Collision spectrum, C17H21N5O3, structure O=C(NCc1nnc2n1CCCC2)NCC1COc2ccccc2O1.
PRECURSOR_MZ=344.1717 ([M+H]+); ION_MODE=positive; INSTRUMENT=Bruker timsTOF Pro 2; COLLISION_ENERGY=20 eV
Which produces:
Product m/z & Rel. Int. \\
136.088 & 9 \\
153.114 & 100 \\
179.093 & 37 \\
344.172 & 87 \\
Collision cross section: 175.3
